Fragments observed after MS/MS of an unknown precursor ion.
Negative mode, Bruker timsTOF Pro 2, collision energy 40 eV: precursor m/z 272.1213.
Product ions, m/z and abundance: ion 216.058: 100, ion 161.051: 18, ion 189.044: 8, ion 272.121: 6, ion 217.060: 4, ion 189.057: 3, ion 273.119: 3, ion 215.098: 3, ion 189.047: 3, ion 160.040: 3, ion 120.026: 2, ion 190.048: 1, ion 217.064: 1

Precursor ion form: [M-H]-
List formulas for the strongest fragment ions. 216.058 C11H7FN3O-, 189.047 C10H6FN2O-, 161.051 C9H6FN2-
Interpret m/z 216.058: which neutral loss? C4H8
Which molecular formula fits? C15H16FN3O
Unsaturation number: 9
What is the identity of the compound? 5-(3,3-dimethylazetidine-1-carbonyl)-3-(2-fluorophenyl)-1H-pyrazole
Structure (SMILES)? CC1(C)CN(C(=O)c2cc(-c3ccccc3F)n[nH]2)C1
